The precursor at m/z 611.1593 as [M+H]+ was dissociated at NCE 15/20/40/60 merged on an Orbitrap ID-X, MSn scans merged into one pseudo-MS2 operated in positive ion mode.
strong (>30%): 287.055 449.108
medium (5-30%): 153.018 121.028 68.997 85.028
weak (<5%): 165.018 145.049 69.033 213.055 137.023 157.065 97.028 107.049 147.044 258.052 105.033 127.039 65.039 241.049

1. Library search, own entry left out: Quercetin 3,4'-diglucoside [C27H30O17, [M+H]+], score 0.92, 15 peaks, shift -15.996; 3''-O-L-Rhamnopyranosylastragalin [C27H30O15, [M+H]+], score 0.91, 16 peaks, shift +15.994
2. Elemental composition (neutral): C27H30O16
3. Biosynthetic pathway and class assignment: Shikimates and Phenylpropanoids / Flavonoids / Flavonols
4. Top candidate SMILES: OC1C(Oc2c(-c3ccc(O)cc3)oc3cc(OC4OC(CO)C(O)C(O)C4O)cc(O)c3c2=O)OC(CO)C(O)C1O
5. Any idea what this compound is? Kaempferol 3,7-diglucoside
6. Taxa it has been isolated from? Vicia faba, Trigonella foenum-graecum, Wisteria floribunda and others
